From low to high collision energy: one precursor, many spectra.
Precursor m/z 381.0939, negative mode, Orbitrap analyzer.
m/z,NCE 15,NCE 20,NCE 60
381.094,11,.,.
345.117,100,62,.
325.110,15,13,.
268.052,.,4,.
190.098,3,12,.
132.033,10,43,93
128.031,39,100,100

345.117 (C17H15F2N4O2-) is most intense at low collision energy but is overtaken by 128.031 (C6H4F2N-) at high collision energy.
{"adduct": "[M+Cl]-", "fragments": "345.117 C17H15F2N4O2-, 325.110 C17H14FN4O2-, 190.098 C10H12N3O-, 128.031 C6H4F2N-", "formula": "C17H16F2N4O2", "smiles": "Fc1cccc(F)c1NC(=O)Nc1ccc2onc(CN(C)C)c2c1"}
